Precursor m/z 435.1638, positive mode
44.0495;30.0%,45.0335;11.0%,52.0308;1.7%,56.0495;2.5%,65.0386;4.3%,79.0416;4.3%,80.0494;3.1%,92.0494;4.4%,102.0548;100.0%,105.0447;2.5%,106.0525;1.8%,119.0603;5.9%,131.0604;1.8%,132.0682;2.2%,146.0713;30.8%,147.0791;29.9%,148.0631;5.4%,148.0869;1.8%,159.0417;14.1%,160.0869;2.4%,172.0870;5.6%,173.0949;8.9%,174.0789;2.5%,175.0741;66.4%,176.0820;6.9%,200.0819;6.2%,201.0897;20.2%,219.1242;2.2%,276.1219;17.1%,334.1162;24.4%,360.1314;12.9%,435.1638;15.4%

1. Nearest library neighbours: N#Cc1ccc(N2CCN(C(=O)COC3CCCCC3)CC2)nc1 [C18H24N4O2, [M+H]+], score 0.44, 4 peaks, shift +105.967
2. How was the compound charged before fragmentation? [M+H]+
3. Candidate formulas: C21H21F3N4O3 (-0.1 ppm), C16H30ClF3N4S2 (+2.9 ppm), C14H28ClFN4O8 (-3.3 ppm), C16H32Cl2N2O7 (-4.9 ppm); 105 CHNOPSFCl formulas within 5 ppm
4. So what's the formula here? C21H21F3N4O3
5. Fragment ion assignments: 360.1314 C19H17F3N3O+; 334.1162 C17H15F3N3O+; 175.0741 C9H9N3O+; 159.0417 C8H6F3+; 147.0791 C8H9N3+; 146.0713 C8H8N3+; 102.0548 C4H8NO2+; 44.0495 C2H6N+
6. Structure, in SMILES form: Cc1nc2ccc(NCc3cccc(C(F)(F)F)c3)cc2n(CCNC(=O)CO)c1=O
7. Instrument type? Orbitrap ID-X, MSn scans merged into one pseudo-MS2
8. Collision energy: NCE 20/30/40/60 merged
